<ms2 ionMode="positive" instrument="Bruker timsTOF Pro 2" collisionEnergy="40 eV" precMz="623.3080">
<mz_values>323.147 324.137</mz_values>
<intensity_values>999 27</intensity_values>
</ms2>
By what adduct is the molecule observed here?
[2M+Na]+
What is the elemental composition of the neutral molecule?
C16H20N4O2
Formula, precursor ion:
C32H40N8NaO4+
Peak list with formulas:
323.147 C16H20N4NaO2+
